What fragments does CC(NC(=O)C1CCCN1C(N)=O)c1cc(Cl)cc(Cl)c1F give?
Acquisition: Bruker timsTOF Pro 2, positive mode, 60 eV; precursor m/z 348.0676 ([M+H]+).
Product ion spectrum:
70.0653 100 C4H8N+
99.0230 8
113.0713 8 C5H9N2O+
119.0292 7 C8H4F+
120.0374 29 C8H5F+
134.9999 20 C8H4Cl+
136.0074 19
143.0605 10
155.0067 18 C8H5ClF+
156.0139 23 C8H6ClF+
211.0989 20
CCS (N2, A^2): 178.1
